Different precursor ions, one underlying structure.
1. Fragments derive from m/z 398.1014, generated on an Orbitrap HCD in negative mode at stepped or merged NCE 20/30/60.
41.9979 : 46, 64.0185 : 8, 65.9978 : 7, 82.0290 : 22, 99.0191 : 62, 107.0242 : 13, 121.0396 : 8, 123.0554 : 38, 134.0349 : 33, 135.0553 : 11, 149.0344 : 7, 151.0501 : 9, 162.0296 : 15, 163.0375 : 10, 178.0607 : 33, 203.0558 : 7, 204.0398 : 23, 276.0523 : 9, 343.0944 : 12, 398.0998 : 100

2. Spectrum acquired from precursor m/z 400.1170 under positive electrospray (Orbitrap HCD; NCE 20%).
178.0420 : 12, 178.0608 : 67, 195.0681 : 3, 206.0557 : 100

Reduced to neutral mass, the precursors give 399.1087 from 398.1014 as [M-H]-; 399.1097 from 400.1170 as [M+H]+.
formula	C19H18ClN5O3
fragments	from the [M-H]- precursor, 204.0398 C9H6N3O3-; 178.0607 C8H8N3O2-; 134.0349 C6H4N3O-; 82.0290 C4H4NO-; 41.9979 CNO-
smiles	Cc1nn(CC(=O)NCCc2c[nH]c3ccc(Cl)cc23)c(=O)c2noc(C)c12
name	N-[2-(5-CHLORO-1H-INDOL-3-YL)ETHYL]-2-{3,4-DIMETHYL-7-OXO-6H,7H-[1,2]OXAZOLO[3,4-D]PYRIDAZIN-6-YL}ACETAMIDE
